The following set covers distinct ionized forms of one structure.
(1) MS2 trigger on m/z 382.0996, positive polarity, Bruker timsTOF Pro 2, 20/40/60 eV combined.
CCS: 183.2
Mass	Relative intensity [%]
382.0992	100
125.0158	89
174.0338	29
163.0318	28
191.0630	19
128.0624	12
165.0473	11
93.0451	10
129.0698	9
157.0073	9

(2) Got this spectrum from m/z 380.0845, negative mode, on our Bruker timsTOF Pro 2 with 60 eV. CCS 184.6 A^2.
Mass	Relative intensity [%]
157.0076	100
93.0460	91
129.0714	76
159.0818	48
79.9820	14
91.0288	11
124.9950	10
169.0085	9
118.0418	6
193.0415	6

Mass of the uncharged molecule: 381.0923 from 382.0996 as [M+H]+; 381.0918 from 380.0845 as [M-H]-.
Question: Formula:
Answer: C17H20ClN3O3S
Question: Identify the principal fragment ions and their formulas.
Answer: from the [M+H]+ precursor, 165.0473 C10H10Cl+; 129.0698 C10H9+; 128.0624 C10H8+; 125.0158 C7H6Cl+; 93.0451 C5H5N2+
Question: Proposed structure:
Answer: NS(=O)(=O)c1cccnc1NCC1(c2ccc(Cl)cc2)CCOCC1
